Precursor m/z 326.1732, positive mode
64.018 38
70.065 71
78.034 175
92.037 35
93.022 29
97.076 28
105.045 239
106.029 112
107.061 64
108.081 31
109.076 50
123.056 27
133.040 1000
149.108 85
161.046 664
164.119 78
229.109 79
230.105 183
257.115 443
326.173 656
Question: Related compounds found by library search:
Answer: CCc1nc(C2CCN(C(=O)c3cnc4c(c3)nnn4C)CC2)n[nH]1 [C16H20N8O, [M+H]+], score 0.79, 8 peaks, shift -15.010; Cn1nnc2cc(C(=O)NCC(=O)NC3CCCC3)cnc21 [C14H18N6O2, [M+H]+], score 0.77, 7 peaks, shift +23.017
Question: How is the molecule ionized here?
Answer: [M+H]+
Question: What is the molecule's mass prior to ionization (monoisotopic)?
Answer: 325.1651
Question: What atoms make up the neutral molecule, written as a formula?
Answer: C16H19N7O
Question: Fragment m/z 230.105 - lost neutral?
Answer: C5H8N2
Question: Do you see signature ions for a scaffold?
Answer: 70.065 = pyrrolinium (proline/pyrrolidine immonium)
Question: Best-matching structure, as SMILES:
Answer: Cc1n[nH]c(C)c1C1CCCN1C(=O)c1cnc2c(c1)nnn2C
Question: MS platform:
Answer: Bruker timsTOF Pro 2
Question: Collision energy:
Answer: 20/40/60 eV combined
Question: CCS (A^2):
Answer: 186.3
